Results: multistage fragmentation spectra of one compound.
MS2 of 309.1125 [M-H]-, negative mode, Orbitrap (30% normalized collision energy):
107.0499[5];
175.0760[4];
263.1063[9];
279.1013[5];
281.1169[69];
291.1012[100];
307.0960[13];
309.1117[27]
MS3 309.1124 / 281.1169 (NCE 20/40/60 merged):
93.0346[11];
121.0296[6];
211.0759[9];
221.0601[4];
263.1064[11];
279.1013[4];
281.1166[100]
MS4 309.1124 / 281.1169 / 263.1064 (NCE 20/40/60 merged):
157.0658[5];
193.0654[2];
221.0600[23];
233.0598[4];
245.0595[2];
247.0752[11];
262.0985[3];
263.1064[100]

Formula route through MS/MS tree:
C19H17O4-, minus CO gives C18H17O3-, minus H2O gives C18H15O2-
Formula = C19H18O4
Class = Phenanthrols
Name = 1,7,8-trihydroxy-3-methyl-2,3,4,7-tetrahydro-1H-benzo[a]anthracen-12-one
Smiles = CC1Cc2ccc3c(c2C(O)C1)C(=O)c1cccc(O)c1C3O
